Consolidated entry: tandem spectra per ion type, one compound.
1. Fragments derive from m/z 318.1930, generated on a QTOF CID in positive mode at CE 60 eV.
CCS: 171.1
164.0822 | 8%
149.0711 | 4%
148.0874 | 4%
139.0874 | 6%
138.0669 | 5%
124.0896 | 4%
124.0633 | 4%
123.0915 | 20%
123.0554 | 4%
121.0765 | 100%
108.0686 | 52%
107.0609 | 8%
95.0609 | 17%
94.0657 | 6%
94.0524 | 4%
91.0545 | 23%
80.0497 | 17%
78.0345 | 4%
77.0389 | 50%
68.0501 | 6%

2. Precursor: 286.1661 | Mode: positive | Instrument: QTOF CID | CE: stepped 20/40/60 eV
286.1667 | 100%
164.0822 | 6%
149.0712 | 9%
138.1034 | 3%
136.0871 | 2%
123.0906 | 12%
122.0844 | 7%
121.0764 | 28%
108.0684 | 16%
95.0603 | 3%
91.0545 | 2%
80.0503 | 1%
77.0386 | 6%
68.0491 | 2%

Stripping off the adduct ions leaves 317.1857 from 318.1930 as [M+H]+; 317.1850 from 286.1661 as [M+H-CH3OH]+.
formula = C16H23N5O2
fragments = from the [M+H-CH3OH]+ precursor, 149.0712 C8H9N2O+; 123.0906 C7H11N2+; 122.0844 C7H10N2+; 121.0764 C7H9N2+; 108.0684 C6H8N2+
smiles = C(C)c1nnc(C)cc1C(=O)Nc1c(C)nn(CCOC)c1C
